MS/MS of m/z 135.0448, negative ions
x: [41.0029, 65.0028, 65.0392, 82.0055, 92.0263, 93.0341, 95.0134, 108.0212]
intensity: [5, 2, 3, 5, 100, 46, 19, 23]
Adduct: [M-H]-
Formula: C8H8O2
Class: Carbonyl compounds
Smiles: c1cc(C(C)=O)ccc1O
Name: 4'-Hydroxyacetophenone
Main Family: Asteraceae
Instrument: Orbitrap ID-X
Collision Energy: NCE 60%
